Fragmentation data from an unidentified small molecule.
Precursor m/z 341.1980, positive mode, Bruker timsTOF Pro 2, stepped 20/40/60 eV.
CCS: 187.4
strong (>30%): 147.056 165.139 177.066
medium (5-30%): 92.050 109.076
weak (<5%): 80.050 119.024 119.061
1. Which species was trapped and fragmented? [M+H]+
2. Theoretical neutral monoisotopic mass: 340.1899
3. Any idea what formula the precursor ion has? C19H25N4O2+
4. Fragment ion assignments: 177.066 C9H9N2O2+, 165.139 C10H17N2+, 147.056 C8H7N2O+, 109.076 C6H9N2+, 92.050 C6H6N+
5. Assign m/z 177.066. C9H9N2O2+
6. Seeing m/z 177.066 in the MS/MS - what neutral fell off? C10H16N2
7. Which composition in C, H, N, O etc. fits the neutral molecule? C19H24N4O2
8. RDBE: 10
9. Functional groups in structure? urea; pyridine
10. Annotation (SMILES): CC(C)CN(Cc1ccccn1)C(=O)Nc1cnc2c(c1)COCC2
